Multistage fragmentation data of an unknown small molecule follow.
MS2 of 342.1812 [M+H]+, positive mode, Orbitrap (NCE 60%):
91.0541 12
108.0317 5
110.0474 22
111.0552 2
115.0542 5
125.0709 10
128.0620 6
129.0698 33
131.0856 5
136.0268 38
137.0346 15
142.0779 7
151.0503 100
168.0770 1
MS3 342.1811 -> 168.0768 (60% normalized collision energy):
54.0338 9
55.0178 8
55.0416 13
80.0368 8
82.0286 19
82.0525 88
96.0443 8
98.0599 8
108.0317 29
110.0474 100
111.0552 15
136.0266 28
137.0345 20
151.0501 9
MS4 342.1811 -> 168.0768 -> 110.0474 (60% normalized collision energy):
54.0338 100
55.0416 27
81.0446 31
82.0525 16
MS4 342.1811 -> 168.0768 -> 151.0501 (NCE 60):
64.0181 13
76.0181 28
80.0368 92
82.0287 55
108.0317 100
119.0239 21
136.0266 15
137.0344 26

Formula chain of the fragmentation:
C19H24N3O3+ -(C12H14O)-> C7H10N3O2+ -(C2H4NO)-> C5H6N2O+
C19H24N3O3+ -(C12H14O)-> C7H10N3O2+ -(H3N)-> C7H7N2O2+
FORMULA: C19H23N3O3
SMILES: COc1ccc(NC(=O)NC(CC2CCOC2)c2ccccc2)cn1
